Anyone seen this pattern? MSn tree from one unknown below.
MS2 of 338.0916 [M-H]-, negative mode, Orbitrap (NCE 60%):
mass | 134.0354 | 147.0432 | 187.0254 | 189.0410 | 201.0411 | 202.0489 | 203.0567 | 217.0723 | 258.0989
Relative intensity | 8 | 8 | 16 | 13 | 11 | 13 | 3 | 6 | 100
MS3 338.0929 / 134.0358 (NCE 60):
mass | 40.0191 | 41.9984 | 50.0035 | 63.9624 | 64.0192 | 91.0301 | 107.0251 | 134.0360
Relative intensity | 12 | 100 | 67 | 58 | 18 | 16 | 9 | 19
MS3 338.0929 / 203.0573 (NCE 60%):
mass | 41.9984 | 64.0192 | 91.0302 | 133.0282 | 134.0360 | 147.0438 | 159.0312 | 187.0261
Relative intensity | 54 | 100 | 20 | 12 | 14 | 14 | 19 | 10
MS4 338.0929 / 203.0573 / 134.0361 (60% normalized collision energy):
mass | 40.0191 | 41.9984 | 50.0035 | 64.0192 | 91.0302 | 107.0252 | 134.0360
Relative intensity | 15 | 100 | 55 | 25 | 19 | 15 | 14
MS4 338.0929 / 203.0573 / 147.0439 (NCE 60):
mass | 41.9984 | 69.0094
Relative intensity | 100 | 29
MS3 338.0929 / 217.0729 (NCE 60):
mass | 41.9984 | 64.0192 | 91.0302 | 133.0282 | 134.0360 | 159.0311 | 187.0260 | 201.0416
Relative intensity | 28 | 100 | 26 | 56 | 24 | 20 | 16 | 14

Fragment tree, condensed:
C13H16N5O4S-, minus C7H12N2O3S gives C6H4N3O-
C13H16N5O4S-, minus C4H9NO2S gives C9H7N4O2-, minus C3H3NO gives C6H4N3O-
C13H16N5O4S-, minus C3H7NO2S gives C10H9N4O2-
Deduce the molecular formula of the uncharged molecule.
C13H17N5O4S
Canonical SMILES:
CC1CN(C(=O)c2cnc3[nH]c(=O)[nH]c3c2)CCN1S(C)(=O)=O
